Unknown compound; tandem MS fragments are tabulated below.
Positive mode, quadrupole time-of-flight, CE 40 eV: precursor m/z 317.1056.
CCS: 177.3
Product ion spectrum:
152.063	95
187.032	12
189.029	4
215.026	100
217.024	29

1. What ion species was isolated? [M+H]+
2. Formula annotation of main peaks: 215.026 C13H8ClO+, 187.032 C12H8Cl+, 152.063 C12H8+
3. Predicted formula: C17H17ClN2O2
4. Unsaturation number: 10
5. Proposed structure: NC(=O)CCCNC(=O)c1cc(-c2ccccc2)ccc1Cl
